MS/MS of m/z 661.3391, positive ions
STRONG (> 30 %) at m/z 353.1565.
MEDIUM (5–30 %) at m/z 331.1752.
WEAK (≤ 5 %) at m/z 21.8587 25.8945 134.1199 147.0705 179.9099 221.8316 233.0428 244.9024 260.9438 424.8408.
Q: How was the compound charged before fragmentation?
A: [2M+H]+
Q: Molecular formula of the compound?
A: C15H21F3N4O
Q: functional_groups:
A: amide, trifluoromethyl
Q: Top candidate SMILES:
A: CN(Cc1nncn1C)C(=O)C1C2CCC(CC2)C1C(F)(F)F
Q: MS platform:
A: Bruker timsTOF Pro 2
Q: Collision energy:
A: 40 eV
Q: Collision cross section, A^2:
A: 239.2
